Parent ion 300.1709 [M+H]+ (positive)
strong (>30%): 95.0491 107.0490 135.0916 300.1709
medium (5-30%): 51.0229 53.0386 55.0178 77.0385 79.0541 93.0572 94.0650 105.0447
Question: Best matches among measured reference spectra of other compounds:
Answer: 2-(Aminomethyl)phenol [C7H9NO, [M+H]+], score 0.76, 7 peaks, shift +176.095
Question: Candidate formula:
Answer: C17H21N3O2
Question: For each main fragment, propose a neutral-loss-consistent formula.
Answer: 135.0916 C8H11N2+; 107.0490 C7H7O+; 95.0491 C6H7O+; 94.0650 C6H8N+; 79.0541 C6H7+; 77.0385 C6H5+; 55.0178 C3H3O+; 51.0229 C4H3+
Question: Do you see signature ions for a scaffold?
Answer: 77.0385 = phenyl
Question: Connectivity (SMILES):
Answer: CN(Cc1cccc(O)c1)C(=O)C1CCc2cnn(C)c2C1
Question: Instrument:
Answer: Orbitrap ID-X, MSn scans merged into one pseudo-MS2
Question: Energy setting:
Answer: merged NCE 20/40/45/60
